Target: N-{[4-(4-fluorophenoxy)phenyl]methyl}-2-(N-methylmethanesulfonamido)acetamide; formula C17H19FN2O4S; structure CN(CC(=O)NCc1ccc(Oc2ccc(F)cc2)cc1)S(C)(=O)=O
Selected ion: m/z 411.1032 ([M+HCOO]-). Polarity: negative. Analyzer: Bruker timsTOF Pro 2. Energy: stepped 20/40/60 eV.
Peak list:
+++ 30-100%:
78.987 [CH3O2S-] 187.058 287.121 [C16H16FN2O2-] 365.099 [C17H18FN2O4S-]
+ 0-5%:
63.962 [O2S-] 108.013 [C2H6NO2S-] 111.025 187.052 188.057 288.131
Collision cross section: 197.4
